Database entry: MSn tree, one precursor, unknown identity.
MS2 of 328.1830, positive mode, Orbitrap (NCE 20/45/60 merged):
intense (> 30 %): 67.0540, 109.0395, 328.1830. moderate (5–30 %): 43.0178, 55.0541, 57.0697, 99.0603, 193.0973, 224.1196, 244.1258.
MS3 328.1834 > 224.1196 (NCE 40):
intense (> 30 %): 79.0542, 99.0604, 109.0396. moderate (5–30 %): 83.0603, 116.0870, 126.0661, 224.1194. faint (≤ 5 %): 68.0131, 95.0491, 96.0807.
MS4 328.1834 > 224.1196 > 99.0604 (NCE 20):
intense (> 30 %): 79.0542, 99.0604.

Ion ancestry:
C16H24F2N3O2+ -(C5H9FO)-> C11H15FN3O+ -(C5H7N3O)-> C6H8F+
adduct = [M+H]+
formula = C16H23F2N3O2
smiles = Cc1c(C(=O)NC2CCC(F)(F)CC2)cnn1C1CCOCC1
